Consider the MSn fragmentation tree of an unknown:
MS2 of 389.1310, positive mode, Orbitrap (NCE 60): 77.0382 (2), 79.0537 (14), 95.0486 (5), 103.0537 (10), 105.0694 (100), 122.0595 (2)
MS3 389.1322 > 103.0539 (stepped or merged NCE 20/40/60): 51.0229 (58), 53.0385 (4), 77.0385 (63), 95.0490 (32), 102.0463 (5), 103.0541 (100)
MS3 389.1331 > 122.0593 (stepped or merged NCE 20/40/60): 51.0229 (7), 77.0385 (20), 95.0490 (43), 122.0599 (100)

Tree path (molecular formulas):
C23H21N2O2S+ -(C15H14N2O2S)-> C8H7+
- In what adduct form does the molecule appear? [M+H]+
- Elemental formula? C23H20N2O2S
- Structure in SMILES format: Oc1ccc(-c2csc(=Nc3ccccc3)n2CCc2ccccc2)c(O)c1
